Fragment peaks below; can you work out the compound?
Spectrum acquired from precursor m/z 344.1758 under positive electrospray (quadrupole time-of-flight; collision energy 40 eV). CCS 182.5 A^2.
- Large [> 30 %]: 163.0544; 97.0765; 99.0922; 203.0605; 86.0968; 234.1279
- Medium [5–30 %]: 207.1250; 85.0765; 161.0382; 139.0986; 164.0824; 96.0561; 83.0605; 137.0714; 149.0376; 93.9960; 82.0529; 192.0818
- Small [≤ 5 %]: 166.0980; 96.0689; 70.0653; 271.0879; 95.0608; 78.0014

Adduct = [M+H]+
Formula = C14H25N5O3S
Smiles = CC(C)N(C)S(=O)(=O)N1CCN(Cc2noc(C3CC3)n2)CC1
Name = 4-[(5-cyclopropyl-1,2,4-oxadiazol-3-yl)methyl]-N-methyl-N-(propan-2-yl)piperazine-1-sulfonamide
